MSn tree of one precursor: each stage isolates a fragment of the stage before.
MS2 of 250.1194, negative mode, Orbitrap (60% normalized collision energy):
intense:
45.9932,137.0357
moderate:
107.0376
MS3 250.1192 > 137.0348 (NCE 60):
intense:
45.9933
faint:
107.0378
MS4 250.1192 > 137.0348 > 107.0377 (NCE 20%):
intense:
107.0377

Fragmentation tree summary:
C12H16N3O3- -(C6H11NO)-> C6H5N2O2- -(NO)-> C6H5NO-
Adduct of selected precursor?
[M-H]-
Write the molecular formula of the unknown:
C12H17N3O3
Class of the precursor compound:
Organic acids and derivatives > Carboxylic acids and derivatives
Structure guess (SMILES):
CC(C)CC(N)C(=O)Nc1ccc([N+](=O)[O-])cc1
